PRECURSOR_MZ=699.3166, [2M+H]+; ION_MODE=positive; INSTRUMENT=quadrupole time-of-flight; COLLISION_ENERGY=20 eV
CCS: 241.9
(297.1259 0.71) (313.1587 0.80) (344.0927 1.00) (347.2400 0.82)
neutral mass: 349.1539
formula: C19H19N5O2
